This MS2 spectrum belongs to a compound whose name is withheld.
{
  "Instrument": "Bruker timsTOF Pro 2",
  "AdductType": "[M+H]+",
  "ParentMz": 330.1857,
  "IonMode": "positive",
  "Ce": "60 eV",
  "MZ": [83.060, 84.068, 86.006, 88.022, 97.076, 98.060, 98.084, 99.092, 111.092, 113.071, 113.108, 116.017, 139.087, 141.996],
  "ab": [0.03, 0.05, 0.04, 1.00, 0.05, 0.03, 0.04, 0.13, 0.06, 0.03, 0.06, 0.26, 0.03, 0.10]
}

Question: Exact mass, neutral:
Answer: 329.1773
Question: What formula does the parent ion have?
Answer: C15H28N3O3S+
Question: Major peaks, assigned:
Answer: 141.996 C5H4NO2S+, 116.017 C4H6NOS+, 113.108 C6H13N2+, 99.092 C5H11N2+, 88.022 C3H6NS+
Question: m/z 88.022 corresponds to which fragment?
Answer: C3H6NS+
Question: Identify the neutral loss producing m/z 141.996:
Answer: C10H24N2O
Question: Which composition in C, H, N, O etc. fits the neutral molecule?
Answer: C15H27N3O3S
Question: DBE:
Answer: 4
Question: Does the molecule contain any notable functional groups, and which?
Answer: amide; lactam; alcohol; tertiary amine; thioether; piperazine
Question: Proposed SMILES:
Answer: C1CN(CC(O)C(C)(C)C)CCN1C(=O)CN1CSCC1=O
Question: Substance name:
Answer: 3-{2-[4-(2-hydroxy-3,3-dimethylbutyl)piperazin-1-yl]-2-oxoethyl}-1,3-thiazolidin-4-one
